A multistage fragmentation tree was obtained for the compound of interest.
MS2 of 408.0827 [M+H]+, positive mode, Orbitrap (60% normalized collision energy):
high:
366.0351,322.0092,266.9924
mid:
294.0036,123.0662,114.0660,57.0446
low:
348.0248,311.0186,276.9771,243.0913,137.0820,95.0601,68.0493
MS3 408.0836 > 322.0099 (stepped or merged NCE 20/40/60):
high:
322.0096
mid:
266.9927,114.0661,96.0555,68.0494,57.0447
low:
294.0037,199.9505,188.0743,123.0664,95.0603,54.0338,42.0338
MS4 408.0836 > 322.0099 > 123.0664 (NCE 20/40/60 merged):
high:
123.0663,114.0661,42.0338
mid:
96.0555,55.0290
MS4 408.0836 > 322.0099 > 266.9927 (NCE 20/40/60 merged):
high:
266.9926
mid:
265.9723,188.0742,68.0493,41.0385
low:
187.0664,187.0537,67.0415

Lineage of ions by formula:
C17H20BrFN5O+ -(C5H10O)-> C12H10BrFN5+ -(CHN3)-> C11H9BrFN2+
Q: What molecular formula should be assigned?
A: C17H19BrFN5O
Q: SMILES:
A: Cc1nc(-c2cn(CCO)c(-c3ccc(Br)cc3F)n2)n(C(C)C)n1
